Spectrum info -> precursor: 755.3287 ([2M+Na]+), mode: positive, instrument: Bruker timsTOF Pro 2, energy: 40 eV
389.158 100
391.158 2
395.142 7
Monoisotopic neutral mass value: 366.1692
Molecular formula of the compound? C20H22N4O3
Which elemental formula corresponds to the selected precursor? C40H44N8NaO6+
